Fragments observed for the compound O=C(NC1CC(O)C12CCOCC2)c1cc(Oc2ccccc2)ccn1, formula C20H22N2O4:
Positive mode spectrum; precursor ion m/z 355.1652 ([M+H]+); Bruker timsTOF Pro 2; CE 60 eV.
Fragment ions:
strong (>30%): 115.0549 170.0610 [C11H8NO+]
medium (5-30%): 77.0392 [C6H5+] 140.0504 [C10H6N+] 142.0658 [C10H8N+] 152.0503 [C11H6N+] 188.0718 [C11H10NO2+]
